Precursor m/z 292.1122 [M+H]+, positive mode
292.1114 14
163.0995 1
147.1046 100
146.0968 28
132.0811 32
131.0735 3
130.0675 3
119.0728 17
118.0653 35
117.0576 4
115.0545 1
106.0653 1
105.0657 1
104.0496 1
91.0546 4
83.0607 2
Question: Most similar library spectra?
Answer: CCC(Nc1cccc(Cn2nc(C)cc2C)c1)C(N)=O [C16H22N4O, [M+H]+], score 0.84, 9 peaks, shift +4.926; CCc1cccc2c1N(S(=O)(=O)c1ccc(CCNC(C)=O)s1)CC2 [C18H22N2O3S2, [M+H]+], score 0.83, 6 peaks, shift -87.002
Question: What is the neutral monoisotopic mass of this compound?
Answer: 291.1041
Question: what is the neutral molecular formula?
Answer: C14H17N3O2S
Question: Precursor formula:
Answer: C14H18N3O2S+
Question: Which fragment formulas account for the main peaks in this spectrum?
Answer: 147.1046 C10H13N+, 146.0968 C10H12N+, 132.0811 C9H10N+, 131.0735 C9H9N+, 119.0728 C8H9N+, 118.0653 C8H8N+, 117.0576 C8H7N+, 91.0546 C7H7+
Question: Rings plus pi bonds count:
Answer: 8
Question: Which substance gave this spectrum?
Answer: 1-[(1-methyl-1H-imidazol-4-yl)sulfonyl]-2,3,4,5-tetrahydro-1H-1-benzazepine
Question: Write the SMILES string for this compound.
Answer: Cn1cnc(S(=O)(=O)N2CCCCc3ccccc32)c1
Question: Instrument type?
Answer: Bruker timsTOF Pro 2
Question: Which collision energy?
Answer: 20/40/60 eV combined
Question: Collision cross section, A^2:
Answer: 165.3
